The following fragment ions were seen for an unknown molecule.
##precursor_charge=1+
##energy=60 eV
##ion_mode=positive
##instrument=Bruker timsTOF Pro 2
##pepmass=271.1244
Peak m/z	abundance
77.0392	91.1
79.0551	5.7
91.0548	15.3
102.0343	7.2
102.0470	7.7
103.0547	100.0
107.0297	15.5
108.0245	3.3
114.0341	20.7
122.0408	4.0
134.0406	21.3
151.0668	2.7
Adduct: [M+H]+
Precursor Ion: C16H16FN2O+
Fragments: 134.0406 C8H5FN+, 122.0408 C7H5FN+, 114.0341 C8H4N+, 107.0297 C7H4F+, 103.0547 C8H7+, 102.0343 C7H4N+
Formula: C16H15FN2O
Smiles: N#Cc1cc(CNC(CO)c2ccccc2)ccc1F
Name: 2-fluoro-5-{[(2-hydroxy-1-phenylethyl)amino]methyl}benzonitrile
